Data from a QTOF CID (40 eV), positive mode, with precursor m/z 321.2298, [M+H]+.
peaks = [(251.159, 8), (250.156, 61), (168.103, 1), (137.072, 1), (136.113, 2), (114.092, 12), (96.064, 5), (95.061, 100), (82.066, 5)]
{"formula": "C17H28N4O2", "smiles": "COC1CC(CN2CCCC2)N(C(=O)CCc2cnn(C)c2)C1", "name": "1-[(2S,4S)-4-methoxy-2-[(pyrrolidin-1-yl)methyl]pyrrolidin-1-yl]-3-(1-methyl-1H-pyrazol-4-yl)propan-1-one"}
